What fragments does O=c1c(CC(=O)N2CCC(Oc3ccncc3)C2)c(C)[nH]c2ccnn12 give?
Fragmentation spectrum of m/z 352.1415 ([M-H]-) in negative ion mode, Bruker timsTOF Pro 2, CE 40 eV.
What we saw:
strong (>30%): 94.0291 [C5H4NO-] 160.0513 [C8H6N3O-] 188.0466 [C9H6N3O2-]
medium (5-30%): 132.0448 [C8H6NO-]
weak (<5%): 131.0379 132.0560 [C7H6N3-] 187.0377 257.1021 [C13H13N4O2-]
CCS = 191.3
